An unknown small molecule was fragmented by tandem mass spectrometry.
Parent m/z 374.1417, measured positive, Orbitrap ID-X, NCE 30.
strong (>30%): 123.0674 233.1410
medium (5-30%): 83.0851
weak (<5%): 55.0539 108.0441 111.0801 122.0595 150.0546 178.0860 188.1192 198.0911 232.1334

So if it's [M+H]+, the molecule itself is 374.1417 - 1.0073 = 373.1344 Da.
formula_candidates=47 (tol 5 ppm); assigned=C20H23NO4S; error=-1.0 ppm; rdbe=10
MS2 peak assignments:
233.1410 C14H19NO2+, loss of C6H5O2S
198.0911 C13H12NO+, loss of C7H12O3S
123.0674 C7H9NO+, loss of C13H15O3S
122.0595 C7H8NO+, loss of C13H16O3S
83.0851 C6H11+, loss of C14H13NO4S
Substructure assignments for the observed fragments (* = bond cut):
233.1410 *N(C(=O)C1CCCCC1)c1ccc(OC)cc1
198.0911 *c1ccc(N(*)C(=O)C2CCCCC2)cc1
122.0595 *N(*)c1ccc(OC)cc1
83.0851 *C1CCCCC1
Formula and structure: C20H23NO4S; COc1ccc(N(C(=O)C2CCCCC2)S(=O)(=O)c2ccccc2)cc1
